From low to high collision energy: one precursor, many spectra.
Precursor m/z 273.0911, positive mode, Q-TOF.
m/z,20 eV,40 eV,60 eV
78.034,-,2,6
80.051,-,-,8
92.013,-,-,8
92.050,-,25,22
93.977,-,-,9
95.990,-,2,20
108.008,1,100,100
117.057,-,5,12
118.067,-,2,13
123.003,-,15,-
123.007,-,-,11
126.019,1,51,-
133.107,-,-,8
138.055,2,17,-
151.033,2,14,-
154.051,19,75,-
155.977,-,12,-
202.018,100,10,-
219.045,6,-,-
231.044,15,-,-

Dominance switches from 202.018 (C7H8NO4S+) to 108.008 (C5H2NO2+) across the collision energy range.
ADDUCT	[M+H]+
FRAGMENTS	231.044 C8H11N2O4S+; 202.018 C7H8NO4S+; 155.977 C5H2NO3S+; 151.033 C7H7N2S+; 138.055 C7H8NO2+; 123.003 C5H3N2S+; 108.008 C5H2NO2+; 92.050 C6H6N+
FORMULA	C11H16N2O4S
SMILES	O=C(O)c1cc(S(=O)(=O)NCC2CC2)cn1CC
